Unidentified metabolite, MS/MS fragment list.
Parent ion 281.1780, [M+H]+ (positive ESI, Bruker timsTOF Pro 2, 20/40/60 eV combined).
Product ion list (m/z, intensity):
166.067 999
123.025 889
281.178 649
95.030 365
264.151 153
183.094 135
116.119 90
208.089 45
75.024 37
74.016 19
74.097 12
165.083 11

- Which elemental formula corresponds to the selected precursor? C14H22FN4O+
- Which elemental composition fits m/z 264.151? C14H19FN3O+
- Molecular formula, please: C14H21FN4O
- What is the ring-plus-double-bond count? 6
- Present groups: amide; guanidine; benzene ring; aryl fluoride
- Structure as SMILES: CC(C)CNC(N)=NCCNC(=O)c1ccc(F)cc1
